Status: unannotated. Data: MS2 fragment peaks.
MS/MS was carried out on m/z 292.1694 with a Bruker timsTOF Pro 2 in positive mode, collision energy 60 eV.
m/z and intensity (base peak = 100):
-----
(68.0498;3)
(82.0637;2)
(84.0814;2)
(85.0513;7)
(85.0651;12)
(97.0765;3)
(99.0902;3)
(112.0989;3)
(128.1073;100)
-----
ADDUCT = [M+H]+
FORMULA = C12H25N3O3S
RDBE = 2
GROUPS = amide, tertiary amine, sulfonamide, piperazine
SMILES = CCCCC(=O)NCCN1CCN(S(C)(=O)=O)CC1
NAME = N-[2-(4-methanesulfonylpiperazin-1-yl)ethyl]pentanamide
